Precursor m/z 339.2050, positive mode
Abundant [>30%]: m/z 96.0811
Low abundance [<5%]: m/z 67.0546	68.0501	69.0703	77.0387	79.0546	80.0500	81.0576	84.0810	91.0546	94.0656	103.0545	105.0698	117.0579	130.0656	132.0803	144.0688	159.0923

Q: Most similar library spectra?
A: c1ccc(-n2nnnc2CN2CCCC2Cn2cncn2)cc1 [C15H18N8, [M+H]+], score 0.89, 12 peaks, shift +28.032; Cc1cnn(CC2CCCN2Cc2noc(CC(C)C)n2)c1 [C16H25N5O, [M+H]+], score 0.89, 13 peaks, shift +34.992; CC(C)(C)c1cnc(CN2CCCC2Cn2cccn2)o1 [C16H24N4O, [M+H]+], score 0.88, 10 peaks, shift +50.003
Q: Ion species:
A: [M+H]+
Q: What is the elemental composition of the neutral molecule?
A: C17H22N8
Q: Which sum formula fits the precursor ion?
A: C17H23N8+
Q: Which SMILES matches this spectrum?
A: Cc1cccc(C)c1-n1nnnc1CN1CCCC1Cn1cncn1
Q: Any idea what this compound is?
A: 1-(2,6-dimethylphenyl)-5-({2-[(1H-1,2,4-triazol-1-yl)methyl]pyrrolidin-1-yl}methyl)-1H-1,2,3,4-tetrazole
Q: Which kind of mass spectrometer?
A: Bruker timsTOF Pro 2
Q: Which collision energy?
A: 60 eV
Q: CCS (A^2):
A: 179.9
